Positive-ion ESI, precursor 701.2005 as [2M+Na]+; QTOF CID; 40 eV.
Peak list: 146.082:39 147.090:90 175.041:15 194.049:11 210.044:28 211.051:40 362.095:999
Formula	C15H18FN3O3S
Smiles	CC(C)Cn1cnc(S(=O)(=O)N2CCOc3cccc(F)c32)c1
